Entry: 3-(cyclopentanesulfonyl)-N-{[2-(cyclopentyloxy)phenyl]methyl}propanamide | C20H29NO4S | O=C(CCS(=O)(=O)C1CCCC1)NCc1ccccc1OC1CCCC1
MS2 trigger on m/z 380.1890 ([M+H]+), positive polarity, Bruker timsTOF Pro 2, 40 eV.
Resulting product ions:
206.0859   2 C8H16NO3S+ | 189.0586   7 C8H13O3S+ | 175.1127   4 C12H15O+ | 120.9962   33 C3H5O3S+ |
107.0501   100 C7H7O+ | 102.9858   9 C3H3O2S+ | 79.0551   3 C6H7+ | 77.0396   6 C6H5+
